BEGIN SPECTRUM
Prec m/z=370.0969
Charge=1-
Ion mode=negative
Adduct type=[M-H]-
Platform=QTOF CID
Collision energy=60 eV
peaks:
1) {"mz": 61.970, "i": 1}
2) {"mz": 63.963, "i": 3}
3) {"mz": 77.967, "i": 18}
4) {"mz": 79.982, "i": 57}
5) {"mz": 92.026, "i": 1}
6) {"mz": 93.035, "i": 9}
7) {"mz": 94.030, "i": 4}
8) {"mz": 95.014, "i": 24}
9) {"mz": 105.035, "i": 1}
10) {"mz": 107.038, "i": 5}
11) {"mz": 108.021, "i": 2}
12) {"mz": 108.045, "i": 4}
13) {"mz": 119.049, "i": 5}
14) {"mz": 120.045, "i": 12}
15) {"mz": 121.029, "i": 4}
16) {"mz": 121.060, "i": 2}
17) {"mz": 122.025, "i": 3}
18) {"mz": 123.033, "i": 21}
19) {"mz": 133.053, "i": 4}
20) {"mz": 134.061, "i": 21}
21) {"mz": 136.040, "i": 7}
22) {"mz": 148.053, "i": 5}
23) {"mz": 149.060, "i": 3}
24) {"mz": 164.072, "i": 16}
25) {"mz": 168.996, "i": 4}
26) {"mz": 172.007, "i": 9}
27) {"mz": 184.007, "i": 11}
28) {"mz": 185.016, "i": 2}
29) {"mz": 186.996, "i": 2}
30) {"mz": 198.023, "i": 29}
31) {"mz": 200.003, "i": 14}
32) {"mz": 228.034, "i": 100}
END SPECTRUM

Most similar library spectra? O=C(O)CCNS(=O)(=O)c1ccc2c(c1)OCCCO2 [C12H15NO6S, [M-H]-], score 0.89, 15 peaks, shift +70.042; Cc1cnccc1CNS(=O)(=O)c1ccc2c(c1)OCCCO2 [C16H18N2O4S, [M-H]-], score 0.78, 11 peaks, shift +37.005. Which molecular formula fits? C16H21NO7S. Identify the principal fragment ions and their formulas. 228.034 C9H10NO4S-, 198.023 C8H8NO3S-, 79.982 H2NO2S-. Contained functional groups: carboxylic acid, sulfonamide, benzene ring. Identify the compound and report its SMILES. O=C(O)C1(CNS(=O)(=O)c2ccc3c(c2)OCCCO3)CCOCC1.
